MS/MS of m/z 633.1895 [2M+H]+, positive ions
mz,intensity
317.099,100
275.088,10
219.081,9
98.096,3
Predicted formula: C13H20N2O3S2
Formula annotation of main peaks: 317.099 C13H21N2O3S2+; 275.088 C11H19N2O2S2+; 98.096 C6H12N+
Molecular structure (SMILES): CC(=O)N1CCC(CNS(=O)(=O)c2ccc(C)s2)CC1
Instrument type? Bruker timsTOF Pro 2
Energy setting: 40 eV
CCS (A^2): 235.5
